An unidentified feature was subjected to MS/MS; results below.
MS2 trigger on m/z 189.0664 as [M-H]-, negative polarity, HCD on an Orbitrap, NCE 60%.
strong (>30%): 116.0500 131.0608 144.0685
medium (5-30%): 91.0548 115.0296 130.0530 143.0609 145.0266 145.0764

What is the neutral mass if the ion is [M-H]-? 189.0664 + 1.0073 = 190.0737 Da.
Even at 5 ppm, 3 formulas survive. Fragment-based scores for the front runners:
C5H11ClN6 +1.6 ppm, 0%
C10H10N2O2 -2.9 ppm, 97%
C5H10F4N2O +3.9 ppm, 0%
With C10H10N2O2, the peak at m/z 116.0500 becomes C8H6N-; with C5H11ClN6 it stays unassigned.
Preferred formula C10H10N2O2 -- -2.9 ppm, RDBE 7, strongest fragment support.
Here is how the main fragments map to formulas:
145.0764 C9H9N2-, loss of carbon dioxide (CO2)
144.0685 C9H8N2-, loss of CHO2
143.0609 C9H7N2-, loss of formic acid (or H2O + CO) (CH2O2)
131.0608 C8H7N2-, loss of C2H2O2
130.0530 C8H6N2-, loss of C2H3O2
116.0500 C8H6N-, loss of C2H3NO2
115.0296 C7H3N2-, loss of C3H6O2
Formula C10H10N2O2 - structure Cc1ccc2ncn(CC(=O)O)c2c1.
Caveat: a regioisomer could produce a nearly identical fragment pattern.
